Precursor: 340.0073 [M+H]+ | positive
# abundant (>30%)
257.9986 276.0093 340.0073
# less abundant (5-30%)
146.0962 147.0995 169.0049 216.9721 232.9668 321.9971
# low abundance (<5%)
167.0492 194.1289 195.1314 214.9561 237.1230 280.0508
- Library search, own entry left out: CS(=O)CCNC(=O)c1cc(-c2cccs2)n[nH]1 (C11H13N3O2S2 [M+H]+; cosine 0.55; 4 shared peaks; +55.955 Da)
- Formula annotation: C11H14ClNO5S2
- Identify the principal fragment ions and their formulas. 321.9971 C11H13ClNO4S2+, 276.0093 C10H11ClNO4S+, 257.9986 C10H9ClNO3S+, 232.9668 C8H6ClO4S+, 216.9721 C8H6ClO3S+, 169.0049 C8H6ClO2+
- Compound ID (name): 5-chloro-3-[(2-methanesulfinylethyl)sulfamoyl]-2-methylbenzoic acid
- Resolved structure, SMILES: Cc1c(C(=O)O)cc(Cl)cc1S(=O)(=O)NCC[S+](C)[O-]
- Instrument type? Orbitrap ID-X
- CE: NCE 20
